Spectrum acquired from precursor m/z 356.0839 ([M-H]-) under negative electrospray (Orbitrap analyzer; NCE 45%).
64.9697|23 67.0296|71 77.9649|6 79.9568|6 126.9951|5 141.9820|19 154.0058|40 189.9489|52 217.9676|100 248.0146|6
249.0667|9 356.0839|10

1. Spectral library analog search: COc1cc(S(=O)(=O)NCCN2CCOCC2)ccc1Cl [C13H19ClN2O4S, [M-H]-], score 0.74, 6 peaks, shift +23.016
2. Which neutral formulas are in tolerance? C15H20ClN3O3S (-0.6 ppm), C12H23NO7S2 (-1.2 ppm), C18H16ClF4N (+1.2 ppm), C8H19F4N5O2S2 (-1.3 ppm), C11H21FN3O5PS (-3.3 ppm); 51 CHNOPSFCl formulas within 5 ppm
3. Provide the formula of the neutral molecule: C15H20ClN3O3S
4. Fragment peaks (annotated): 248.0146 C9H11ClNO3S-; 217.9676 C7H5ClNO3S-; 77.9649 NO2S-; 67.0296 C3H3N2-; 64.9697 HO2S-
5. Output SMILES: CCCOc1cc(S(=O)(=O)NCCCn2ccnc2)ccc1Cl
